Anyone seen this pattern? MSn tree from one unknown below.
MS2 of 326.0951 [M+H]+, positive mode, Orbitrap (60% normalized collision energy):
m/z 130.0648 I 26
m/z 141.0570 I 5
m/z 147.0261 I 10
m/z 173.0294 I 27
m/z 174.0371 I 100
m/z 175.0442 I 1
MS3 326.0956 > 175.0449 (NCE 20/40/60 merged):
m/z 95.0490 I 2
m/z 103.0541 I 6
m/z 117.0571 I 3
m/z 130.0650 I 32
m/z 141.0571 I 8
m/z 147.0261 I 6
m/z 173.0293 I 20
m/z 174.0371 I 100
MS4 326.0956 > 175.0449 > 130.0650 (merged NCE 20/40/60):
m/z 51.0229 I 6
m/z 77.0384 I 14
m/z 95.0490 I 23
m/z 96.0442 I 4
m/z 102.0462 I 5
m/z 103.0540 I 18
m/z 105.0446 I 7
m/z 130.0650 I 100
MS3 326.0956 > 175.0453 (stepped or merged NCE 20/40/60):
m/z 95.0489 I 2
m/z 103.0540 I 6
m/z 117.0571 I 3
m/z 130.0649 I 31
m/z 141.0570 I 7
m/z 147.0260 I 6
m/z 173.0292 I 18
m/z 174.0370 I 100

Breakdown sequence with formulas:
C17H16N3O2S+ -(C7H7N2O2)-> C10H9NS+ -(CHS)-> C9H8N+
Elemental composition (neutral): C17H15N3O2S. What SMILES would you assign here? O=C(NCc1cccnc1-c1cccs1)c1cc(C2CC2)on1.
